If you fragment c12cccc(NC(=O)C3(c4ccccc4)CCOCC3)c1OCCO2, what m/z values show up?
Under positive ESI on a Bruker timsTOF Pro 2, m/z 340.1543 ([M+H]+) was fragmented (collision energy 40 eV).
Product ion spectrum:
medium, 5-30%: 103.0547, 152.0716
large, above 30% of base peak: 91.0545, 105.0702, 117.0704, 131.0862, 143.0863, 161.0969
